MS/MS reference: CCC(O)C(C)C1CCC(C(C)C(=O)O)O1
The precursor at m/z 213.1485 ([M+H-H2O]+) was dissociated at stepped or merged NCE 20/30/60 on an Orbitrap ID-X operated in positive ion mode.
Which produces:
Abundant (> 30 %): 71.085 [C5H11+] | Less abundant (5–30 %): 213.149 [C12H21O3+],195.138 [C12H19O2+],139.112 [C9H15O+],121.101 [C9H13+],99.080 [C6H11O+],95.085 [C7H11+],93.070 [C7H9+],69.070 [C5H9+],55.054 [C4H7+],43.054 [C3H7+],41.039 [C3H5+] | Low abundance (≤ 5 %): 167.143 [C11H19O+],149.132 [C11H17+],81.070 [C6H9+],67.054 [C5H7+]
